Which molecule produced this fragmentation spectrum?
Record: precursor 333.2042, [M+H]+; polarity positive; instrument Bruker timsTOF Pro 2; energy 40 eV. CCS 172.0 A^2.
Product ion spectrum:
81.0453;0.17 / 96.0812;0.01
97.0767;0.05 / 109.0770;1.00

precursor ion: C16H25N6O2+
formula: C16H24N6O2
rdbe: 8
smiles: o1nc(C)nc1CN1CCCCC(NCc2cncn2CC)C1=O
